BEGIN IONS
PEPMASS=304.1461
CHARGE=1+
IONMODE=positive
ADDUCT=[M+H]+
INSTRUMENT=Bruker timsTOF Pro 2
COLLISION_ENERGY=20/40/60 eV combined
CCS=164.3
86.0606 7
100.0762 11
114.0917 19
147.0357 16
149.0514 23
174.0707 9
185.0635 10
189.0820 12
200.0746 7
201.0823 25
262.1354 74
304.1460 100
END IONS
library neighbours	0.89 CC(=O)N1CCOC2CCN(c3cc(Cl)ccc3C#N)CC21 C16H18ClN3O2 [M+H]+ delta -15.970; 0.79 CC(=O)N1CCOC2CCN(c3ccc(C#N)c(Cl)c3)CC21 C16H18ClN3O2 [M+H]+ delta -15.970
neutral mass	303.1383
formula	C16H18FN3O2
fragments	262.1354 C14H17FN3O+, 201.0823 C12H10FN2+, 189.0820 C11H10FN2+, 185.0635 C12H8FN+, 149.0514 C8H6FN2+, 147.0357 C8H4FN2+, 114.0917 C6H12NO+, 100.0762 C5H10NO+
smiles	CC(=O)N1CCOC2CCN(c3ccc(F)cc3C#N)CC21
name	2-{4-acetyl-octahydro-2H-pyrido[4,3-b][1,4]oxazin-6-yl}-5-fluorobenzonitrile
